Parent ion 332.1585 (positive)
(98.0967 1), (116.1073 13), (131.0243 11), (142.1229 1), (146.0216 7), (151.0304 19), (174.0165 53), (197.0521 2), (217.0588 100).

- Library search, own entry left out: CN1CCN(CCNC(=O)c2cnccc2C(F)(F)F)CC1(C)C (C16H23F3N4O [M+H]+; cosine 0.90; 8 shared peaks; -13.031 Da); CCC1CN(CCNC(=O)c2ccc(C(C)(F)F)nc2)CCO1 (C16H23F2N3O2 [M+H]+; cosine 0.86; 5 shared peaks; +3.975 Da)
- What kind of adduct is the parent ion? [M+H]+
- MONOISOTOPIC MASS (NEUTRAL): 331.1508
- Write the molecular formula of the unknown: C15H20F3N3O2
- Assign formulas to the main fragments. 217.0588 C9H8F3N2O+; 174.0165 C7H3F3NO+; 151.0304 C7H4FN2O+; 131.0243 C7H3N2O+; 116.1073 C6H14NO+
- Enter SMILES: FC(F)(F)c1ccncc1C(=O)NCCN1CCOC(C)(C)C1
- MS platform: Bruker timsTOF Pro 2
- Collision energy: 40 eV
- Collision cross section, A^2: 169.4
